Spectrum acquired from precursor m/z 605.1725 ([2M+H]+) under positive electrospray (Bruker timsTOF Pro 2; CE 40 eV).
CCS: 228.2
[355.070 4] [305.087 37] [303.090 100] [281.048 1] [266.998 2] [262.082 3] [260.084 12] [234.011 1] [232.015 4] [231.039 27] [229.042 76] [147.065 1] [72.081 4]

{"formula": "C16H15ClN2O2", "precursor_ion": "C32H31Cl2N4O4+", "fragments": "303.090 C16H16ClN2O2+, 260.084 C15H15ClNO+, 229.042 C14H10ClO+", "smiles": "Clc1cc2c(c3ccccc13)OC1(C)CC2NC(=O)N1C"}
